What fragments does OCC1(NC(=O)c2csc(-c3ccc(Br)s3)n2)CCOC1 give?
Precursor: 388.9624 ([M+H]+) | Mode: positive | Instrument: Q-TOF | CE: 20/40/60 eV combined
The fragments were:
- big peaks, 30-100%: 271.883 199.917 388.962
- mid-size peaks, 5-30%: 191.982 83.050 290.909 71.049 270.901 370.952 243.889 101.060 245.891 272.902
